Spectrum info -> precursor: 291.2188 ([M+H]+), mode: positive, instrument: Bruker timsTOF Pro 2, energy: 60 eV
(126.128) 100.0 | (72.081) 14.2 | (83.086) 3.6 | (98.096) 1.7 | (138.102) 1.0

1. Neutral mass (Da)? 290.2107
2. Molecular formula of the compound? C16H26N4O
3. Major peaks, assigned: 126.128 C8H16N+; 83.086 C6H11+; 72.081 C4H10N+
4. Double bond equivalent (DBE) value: 6
5. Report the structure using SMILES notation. Cc1c(C2CC2)n[nH]c1NC(=O)C(C)N1CCCCCC1
6. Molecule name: 2-(azepan-1-yl)-N-(3-cyclopropyl-4-methyl-1H-pyrazol-5-yl)propanamide
